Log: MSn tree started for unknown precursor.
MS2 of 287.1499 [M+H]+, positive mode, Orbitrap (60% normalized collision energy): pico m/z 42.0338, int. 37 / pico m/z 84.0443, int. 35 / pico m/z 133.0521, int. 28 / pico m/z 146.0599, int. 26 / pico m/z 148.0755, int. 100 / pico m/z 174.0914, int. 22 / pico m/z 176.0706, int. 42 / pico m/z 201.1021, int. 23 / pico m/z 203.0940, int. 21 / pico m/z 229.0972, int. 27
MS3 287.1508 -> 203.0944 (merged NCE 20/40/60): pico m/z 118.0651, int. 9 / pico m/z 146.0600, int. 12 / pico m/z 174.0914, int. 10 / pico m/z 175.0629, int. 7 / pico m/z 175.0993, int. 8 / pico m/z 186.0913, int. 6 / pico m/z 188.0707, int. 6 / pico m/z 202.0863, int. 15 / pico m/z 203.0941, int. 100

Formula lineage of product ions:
C15H19N4O2+ -(C3H6N3)-> C12H13NO2+
{"formula": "C15H18N4O2", "smiles": "COc1ccc2c(c1)CCCCN2C(=O)c1cn(C)nn1"}
